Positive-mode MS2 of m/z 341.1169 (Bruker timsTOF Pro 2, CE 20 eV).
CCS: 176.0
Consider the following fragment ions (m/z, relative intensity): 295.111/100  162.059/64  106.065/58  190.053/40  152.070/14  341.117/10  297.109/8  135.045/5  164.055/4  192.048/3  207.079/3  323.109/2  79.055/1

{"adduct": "[M+H]+", "formula": "C15H20N2O5S", "smiles": "CS(=O)(=O)N1CCCC(C(=O)NC(C(=O)O)c2ccccc2)C1"}
